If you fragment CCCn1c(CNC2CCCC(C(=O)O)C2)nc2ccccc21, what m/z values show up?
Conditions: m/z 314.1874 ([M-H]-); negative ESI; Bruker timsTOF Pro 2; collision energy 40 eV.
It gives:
mass & Relative [%] \\
117.0464 & 100 \\
131.0623 & 6 \\
144.0577 & 2 \\
154.0881 & 19 \\
159.0935 & 2 \\
254.1305 & 14 \\
314.1870 & 2 \\
CCS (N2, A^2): 178.7
